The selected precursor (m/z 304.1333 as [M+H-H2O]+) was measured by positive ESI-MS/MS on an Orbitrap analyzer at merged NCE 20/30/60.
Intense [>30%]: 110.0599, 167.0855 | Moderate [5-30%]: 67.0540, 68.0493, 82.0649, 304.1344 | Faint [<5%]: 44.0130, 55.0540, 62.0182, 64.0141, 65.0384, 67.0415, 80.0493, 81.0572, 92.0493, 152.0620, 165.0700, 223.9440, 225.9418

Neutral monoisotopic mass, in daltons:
321.1365
What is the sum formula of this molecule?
C20H19NO3
Which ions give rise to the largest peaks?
167.0855 C13H11+; 152.0620 C12H8+; 110.0599 C6H8NO+; 92.0493 C6H6N+; 82.0649 C5H8N+; 80.0493 C5H6N+; 67.0540 C5H7+
Which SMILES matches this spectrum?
O=C(Cc1ccc(-c2ccccc2)cc1)NCC(O)c1ccoc1
